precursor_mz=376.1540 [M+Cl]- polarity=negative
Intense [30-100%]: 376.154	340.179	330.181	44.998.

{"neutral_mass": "341.1852", "candidate_formulas": "C15H27ClF3N3 (+0.1 ppm), C13H24ClN9 (+0.8 ppm), C18H23N5O2 (-1.7 ppm), C13H23F4N5O (+2.1 ppm), C12H29Cl2N7 (-4.5 ppm); 16 CHNOPSFCl formulas within 5 ppm", "formula": "C18H23N5O2", "fragments": "340.179 C18H22N5O2-", "smiles": "CN(C(=O)C1CCCN(C(=O)Nc2ccccc2)C1)c1cnn(C)c1", "instrument": "Orbitrap ID-X", "collision_energy": "NCE 15%"}
